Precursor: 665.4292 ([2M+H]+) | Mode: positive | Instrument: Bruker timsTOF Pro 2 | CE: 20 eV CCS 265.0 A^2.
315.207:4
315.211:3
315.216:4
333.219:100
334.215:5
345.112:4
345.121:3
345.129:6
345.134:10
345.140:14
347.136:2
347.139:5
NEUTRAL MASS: 332.2100
FORMULA: C19H28N2O3
SMILES: C1CCC(O)(CN(C)C(=O)c2ccc(C(=O)NC(C)(C)C)cc2)C1
